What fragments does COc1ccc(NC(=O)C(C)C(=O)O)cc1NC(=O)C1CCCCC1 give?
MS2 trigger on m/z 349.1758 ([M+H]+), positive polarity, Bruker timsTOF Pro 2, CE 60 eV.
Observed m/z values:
Large [above 30% of base peak]: 83.0861 [C6H11+] 110.0606 [C6H8NO+] 124.0635 137.0717 [C7H9N2O+] 160.0637 [C9H8N2O+] | Medium [5-30%]: 108.0687 [C6H8N2+] 123.0555 191.0459 [C9H7N2O3+]
Collision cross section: 188.4
